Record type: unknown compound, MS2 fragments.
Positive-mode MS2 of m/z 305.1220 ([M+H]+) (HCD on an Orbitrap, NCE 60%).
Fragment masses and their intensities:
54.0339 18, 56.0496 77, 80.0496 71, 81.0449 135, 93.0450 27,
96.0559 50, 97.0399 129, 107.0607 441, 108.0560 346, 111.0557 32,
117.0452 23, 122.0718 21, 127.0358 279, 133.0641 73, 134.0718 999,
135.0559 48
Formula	C15H14F2N4O
Smiles	O=C(Cc1ccc(F)cc1F)NC1CN(c2cnccn2)C1
